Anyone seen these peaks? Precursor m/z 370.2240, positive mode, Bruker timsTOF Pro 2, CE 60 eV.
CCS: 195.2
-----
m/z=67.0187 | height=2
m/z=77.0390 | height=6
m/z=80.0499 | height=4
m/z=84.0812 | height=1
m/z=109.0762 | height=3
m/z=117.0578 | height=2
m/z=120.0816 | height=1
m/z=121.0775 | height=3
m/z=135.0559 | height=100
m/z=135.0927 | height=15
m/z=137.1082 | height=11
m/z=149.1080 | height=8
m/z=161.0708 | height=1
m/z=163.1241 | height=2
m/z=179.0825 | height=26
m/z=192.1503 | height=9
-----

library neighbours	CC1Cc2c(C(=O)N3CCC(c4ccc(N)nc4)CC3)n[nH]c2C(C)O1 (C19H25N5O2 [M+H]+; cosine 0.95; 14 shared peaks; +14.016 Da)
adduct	[M+H]+
neutral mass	369.2165
candidate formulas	C20H27N5O2 (+0.7 ppm), C17H28FN5O3 (-2.4 ppm), C18H32N3O3P (-3.8 ppm), C14H32ClN5O4 (+6.6 ppm); 33 CHNOPSFCl formulas within 10 ppm
formula	C20H27N5O2
smiles	c1nc(N)cc(C)c1C1CCN(C(=O)c2n[nH]c3c2CC(C)OC3C)CC1
